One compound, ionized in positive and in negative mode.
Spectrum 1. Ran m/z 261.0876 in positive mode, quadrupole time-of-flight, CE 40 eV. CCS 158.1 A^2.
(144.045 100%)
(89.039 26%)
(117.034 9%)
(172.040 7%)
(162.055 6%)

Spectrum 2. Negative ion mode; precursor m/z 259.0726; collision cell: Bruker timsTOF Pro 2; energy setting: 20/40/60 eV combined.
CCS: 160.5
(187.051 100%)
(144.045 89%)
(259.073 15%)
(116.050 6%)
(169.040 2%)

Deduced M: 260.0803 from 261.0876 as [M+H]+, 260.0799 from 259.0726 as [M-H]-.
Question: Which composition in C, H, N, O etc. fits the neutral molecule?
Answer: C13H12N2O4
Question: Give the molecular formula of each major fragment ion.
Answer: from the [M+H]+ precursor, 172.040 C10H6NO2+, 144.045 C9H6NO+
Question: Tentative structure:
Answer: O=C(O)CCNC(=O)c1cc2ccccc2c(=O)[nH]1
